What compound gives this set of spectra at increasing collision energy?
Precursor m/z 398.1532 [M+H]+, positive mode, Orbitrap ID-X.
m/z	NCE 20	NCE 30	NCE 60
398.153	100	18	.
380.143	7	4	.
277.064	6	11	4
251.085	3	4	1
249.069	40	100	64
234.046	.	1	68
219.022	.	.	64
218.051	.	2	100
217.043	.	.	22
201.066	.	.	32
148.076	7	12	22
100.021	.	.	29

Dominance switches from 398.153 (C21H24N3O3S+) to 218.051 (C11H10N2OS+) across the collision energy range.
Q: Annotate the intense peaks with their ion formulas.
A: 277.064 C13H13N2O3S+; 249.069 C12H13N2O2S+; 234.046 C11H10N2O2S+; 219.022 C10H7N2O2S+; 218.051 C11H10N2OS+; 217.043 C11H9N2OS+; 148.076 C9H10NO+; 100.021 C4H6NS+
Q: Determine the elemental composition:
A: C21H23N3O3S
Q: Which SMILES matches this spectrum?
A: COc1ccc(OC)c(Nc2nc(CC(=O)Nc3cccc(C)c3C)cs2)c1
